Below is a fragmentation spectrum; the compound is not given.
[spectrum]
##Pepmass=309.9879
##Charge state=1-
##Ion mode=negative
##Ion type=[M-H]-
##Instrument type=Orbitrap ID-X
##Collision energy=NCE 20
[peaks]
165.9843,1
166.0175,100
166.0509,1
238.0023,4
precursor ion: C11H5ClN3O6-
fragments: 238.0023 C9H5ClN3O3-, 166.0175 C7H5ClN3-
formula: C11H6ClN3O6
rdbe: 10
groups: carboxylic acid; amide; nitrile; benzene ring; aryl chloride
smiles: N#Cc1cc(NC(=O)C(=O)O)c(Cl)c(NC(=O)C(=O)O)c1
name: Lodoxamide
